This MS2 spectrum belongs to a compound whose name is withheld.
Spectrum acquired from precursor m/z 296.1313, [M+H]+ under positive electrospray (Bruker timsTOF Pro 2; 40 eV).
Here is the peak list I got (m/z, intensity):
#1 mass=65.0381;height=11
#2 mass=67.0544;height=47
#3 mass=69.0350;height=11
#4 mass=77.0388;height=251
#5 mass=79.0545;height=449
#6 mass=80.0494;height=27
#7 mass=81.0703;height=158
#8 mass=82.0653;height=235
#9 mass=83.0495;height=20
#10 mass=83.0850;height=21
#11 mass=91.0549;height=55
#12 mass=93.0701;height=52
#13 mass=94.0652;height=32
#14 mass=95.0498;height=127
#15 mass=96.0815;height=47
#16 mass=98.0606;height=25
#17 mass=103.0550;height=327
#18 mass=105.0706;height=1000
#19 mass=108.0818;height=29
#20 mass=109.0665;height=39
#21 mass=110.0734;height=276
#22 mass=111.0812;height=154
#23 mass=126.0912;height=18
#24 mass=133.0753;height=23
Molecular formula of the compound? C15H21NO3S. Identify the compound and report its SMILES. CCc1cccc(S(=O)(=O)NC2CC23CCOCC3)c1.
